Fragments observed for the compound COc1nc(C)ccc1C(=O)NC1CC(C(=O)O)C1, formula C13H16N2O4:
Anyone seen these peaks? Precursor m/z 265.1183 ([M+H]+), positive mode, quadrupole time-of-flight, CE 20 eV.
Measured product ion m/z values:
**medium (5-30%)** 136.0400 [C7H6NO2+] 247.1089 [C13H15N2O3+] 265.1189 [C13H17N2O4+]
**tall (30-100%)** 150.0557 [C8H8NO2+]
